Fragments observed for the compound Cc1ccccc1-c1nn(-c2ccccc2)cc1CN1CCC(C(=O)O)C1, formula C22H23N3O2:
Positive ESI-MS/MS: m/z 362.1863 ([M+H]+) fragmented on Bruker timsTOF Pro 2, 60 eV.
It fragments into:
77.039 840 C6H5+
104.050 465
115.055 457
117.070 491
130.066 807
144.081 999
231.094 689 C16H11N2+
232.099 521 C16H12N2+
CCS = 190.4
